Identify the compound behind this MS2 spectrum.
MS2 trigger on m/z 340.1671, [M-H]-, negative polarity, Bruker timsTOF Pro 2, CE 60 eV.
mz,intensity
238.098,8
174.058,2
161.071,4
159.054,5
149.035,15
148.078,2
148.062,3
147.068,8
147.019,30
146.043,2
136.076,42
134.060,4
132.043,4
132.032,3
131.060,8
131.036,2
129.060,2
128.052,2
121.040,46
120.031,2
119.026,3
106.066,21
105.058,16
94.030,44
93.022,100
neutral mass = 341.1739
formula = C19H23N3O3
rdbe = 10
smiles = CCCOc1cc(CNC(=O)c2ccc(C)c(NC(C)=O)c2)ccn1
name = 3-acetamido-4-methyl-N-[(2-propoxypyridin-4-yl)methyl]benzamide
